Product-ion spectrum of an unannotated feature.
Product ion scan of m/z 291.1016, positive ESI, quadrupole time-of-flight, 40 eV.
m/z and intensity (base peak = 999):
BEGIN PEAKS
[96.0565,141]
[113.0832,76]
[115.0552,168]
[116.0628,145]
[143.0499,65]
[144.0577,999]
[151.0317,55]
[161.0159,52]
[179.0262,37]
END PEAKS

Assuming [M+H]+, what neutral mass results? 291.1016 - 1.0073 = 290.0943 Da.
Of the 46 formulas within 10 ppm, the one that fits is C14H15ClN4O (+3.0 ppm, RDBE 9).
Explained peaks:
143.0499 C10H7O+, loss of C4H9ClN4
116.0628 C9H8+, loss of C5H8ClN4O
115.0552 C9H7+, loss of C5H9ClN4O
113.0832 C4H9N4+, loss of C10H7ClO
96.0565 C4H6N3+, loss of C10H10ClNO
Substructures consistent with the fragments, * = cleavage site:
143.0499 *C(=O)C1CC1c1ccc(*)cc1
116.0628 *c1ccc(C2CC2*)cc1
115.0552 *c1ccc(C2CC2*)cc1
113.0832 *NCc1n[nH]c(C)n1
What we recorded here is 2-(4-chlorophenyl)-N-[(5-methyl-1H-1,2,4-triazol-3-yl)methyl]cyclopropane-1-carboxamide, with formula C14H15ClN4O and SMILES c1cc(Cl)ccc1C1CC1C(=O)NCc1n[nH]c(C)n1.
A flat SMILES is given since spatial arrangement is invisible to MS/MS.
